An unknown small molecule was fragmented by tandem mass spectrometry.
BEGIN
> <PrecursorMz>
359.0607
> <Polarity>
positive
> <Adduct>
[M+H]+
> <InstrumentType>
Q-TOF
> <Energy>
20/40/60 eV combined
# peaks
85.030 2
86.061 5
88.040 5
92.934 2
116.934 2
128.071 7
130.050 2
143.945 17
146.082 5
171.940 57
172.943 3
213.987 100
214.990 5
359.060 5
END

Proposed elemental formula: C14H19BrN2O4
2D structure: N1(C(=O)c2cc(Br)cn2C(C)C)CCOC(CC(=O)O)C1
